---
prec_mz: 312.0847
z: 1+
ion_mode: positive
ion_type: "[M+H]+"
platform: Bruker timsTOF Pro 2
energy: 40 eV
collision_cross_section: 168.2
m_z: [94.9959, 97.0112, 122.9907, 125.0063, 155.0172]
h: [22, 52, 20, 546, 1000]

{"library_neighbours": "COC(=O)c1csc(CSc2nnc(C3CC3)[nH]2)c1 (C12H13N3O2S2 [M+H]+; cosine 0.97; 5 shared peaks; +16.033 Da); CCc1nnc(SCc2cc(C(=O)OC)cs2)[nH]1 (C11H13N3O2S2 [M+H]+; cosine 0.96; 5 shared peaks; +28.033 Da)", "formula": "C13H17N3O2S2", "fragments": "155.0172 C7H7O2S+; 125.0063 C6H5OS+; 97.0112 C5H5S+", "groups": "ester, methoxy, thioether, thiophene", "smiles": "COC(=O)c1csc(CSc2nnc(C(C)(C)C)[nH]2)c1"}
